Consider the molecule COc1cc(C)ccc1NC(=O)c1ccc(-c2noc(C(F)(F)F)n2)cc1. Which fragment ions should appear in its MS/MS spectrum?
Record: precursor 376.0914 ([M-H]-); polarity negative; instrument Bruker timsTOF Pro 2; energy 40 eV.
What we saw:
strong (>30%): 136.9963 [C3F3N2O-] 264.0781 [C15H10N3O2-]
medium (5-30%): 132.0448 [C8H6NO-] 144.0447 [C9H6NO-] 148.0420
CCS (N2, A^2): 189.6
